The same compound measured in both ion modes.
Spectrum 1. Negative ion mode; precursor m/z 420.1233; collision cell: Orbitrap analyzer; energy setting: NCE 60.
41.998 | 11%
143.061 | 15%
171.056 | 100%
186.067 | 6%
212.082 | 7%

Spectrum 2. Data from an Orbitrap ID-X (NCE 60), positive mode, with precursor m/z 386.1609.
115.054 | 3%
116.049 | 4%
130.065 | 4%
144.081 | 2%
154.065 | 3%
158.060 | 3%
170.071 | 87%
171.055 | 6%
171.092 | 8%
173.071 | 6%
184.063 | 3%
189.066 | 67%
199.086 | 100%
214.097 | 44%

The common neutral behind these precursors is 385.1539 from 420.1233 as [M+Cl]-; 385.1536 from 386.1609 as [M+H]+.
Neutral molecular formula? C22H19N5O2
Peak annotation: from the [M+Cl]- precursor, 212.082 C12H10N3O-, 186.067 C10H8N3O-, 171.056 C10H7N2O-, 143.061 C9H7N2-, 41.998 CNO-
Inferred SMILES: O=C(NCCn1nc(-c2ccccc2)ccc1=O)c1cc(-c2ccccc2)n[nH]1
